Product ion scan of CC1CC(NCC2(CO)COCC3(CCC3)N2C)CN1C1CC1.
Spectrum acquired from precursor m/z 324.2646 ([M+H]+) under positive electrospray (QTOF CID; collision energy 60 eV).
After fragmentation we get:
peak_mz=124.1128 | relInt=11 / peak_mz=110.0967 | relInt=25 / peak_mz=100.0753 | relInt=27 / peak_mz=98.0967 | relInt=100 / peak_mz=96.0812 | relInt=23 / peak_mz=94.0654 | relInt=14 / peak_mz=85.0645 | relInt=16 / peak_mz=84.0805 | relInt=16 / peak_mz=82.0648 | relInt=25 / peak_mz=81.0692 | relInt=12 / peak_mz=79.0542 | relInt=14 / peak_mz=77.0382 | relInt=13 / peak_mz=72.0813 | relInt=16 / peak_mz=70.0650 | relInt=55 / peak_mz=68.0497 | relInt=13 / peak_mz=67.0543 | relInt=40
Ion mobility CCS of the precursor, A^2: 177.2
